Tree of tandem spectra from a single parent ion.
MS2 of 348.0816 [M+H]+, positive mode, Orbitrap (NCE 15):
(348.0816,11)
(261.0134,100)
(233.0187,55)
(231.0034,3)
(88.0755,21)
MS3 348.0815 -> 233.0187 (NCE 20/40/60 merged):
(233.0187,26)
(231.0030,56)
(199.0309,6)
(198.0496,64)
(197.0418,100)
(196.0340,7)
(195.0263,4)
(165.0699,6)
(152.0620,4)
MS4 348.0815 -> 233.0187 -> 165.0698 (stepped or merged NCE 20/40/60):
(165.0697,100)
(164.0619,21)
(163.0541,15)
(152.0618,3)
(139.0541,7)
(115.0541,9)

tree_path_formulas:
C18H19ClNO2S+ -(C5H9NO2)-> C13H10ClS+
Question: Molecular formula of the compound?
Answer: C18H18ClNO2S
Question: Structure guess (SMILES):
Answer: O=C(Cc1cc(Cl)ccc1Sc1ccccc1)N1CCOCC1
